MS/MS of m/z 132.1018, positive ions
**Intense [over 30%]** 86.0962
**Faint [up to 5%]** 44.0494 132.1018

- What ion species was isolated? [M+H]+
- Which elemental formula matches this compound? C6H13NO2
- Motif-indicating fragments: 86.0962 = leucine/isoleucine immonium
- What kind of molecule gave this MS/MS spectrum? Organic acids and derivatives > Carboxylic acids and derivatives > Amino acids, peptides, and analogues
- Natural-product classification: Amino acids and Peptides; Small peptides; Aminoacids
- What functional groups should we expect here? carboxylic acid, primary amine
- Enter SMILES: C(C(C)C)C(N)C(=O)O
- Instrument: Orbitrap ID-X
- Energy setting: NCE 20
